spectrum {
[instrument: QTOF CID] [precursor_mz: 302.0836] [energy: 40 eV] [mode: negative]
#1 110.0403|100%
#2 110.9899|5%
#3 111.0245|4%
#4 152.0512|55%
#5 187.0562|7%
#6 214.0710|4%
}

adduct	[M-H]-
candidate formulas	C16H14FNO4 (+0.6 ppm), C17H10FN5 (-3.8 ppm), C14H19F2NS2 (-6.0 ppm), C10H16F3NO6 (-6.9 ppm); 52 CHNOPSFCl formulas within 10 ppm
formula	C16H14FNO4
smiles	O=C(O)CC(=O)NCc1ccccc1Oc1cccc(F)c1
